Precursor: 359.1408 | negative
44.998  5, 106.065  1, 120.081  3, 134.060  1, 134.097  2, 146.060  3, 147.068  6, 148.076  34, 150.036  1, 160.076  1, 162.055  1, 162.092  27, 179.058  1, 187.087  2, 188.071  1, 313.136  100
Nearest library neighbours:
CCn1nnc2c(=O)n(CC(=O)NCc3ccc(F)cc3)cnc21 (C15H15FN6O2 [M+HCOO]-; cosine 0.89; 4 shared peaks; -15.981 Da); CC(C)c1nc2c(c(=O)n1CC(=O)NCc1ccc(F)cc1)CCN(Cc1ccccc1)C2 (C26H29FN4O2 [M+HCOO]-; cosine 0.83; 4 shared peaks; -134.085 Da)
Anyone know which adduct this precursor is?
[M+HCOO]-
Monoisotopic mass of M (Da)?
314.1431
Best-fit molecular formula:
C18H19FN2O2
Assign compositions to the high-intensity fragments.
313.136 C18H18FN2O2-, 162.092 C10H12NO-, 148.076 C9H10NO-, 147.068 C9H9NO-, 146.060 C9H8NO-, 120.081 C8H10N-
What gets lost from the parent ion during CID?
CH2O2 (formic acid from the adduct) to 313.136
What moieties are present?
amide, benzene ring, pyridine, aryl fluoride
Structure, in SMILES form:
O=C(COc1ccnc2c1CCCC2)NCc1ccccc1F
Instrument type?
Orbitrap ID-X
Collision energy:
merged NCE 15/20/60
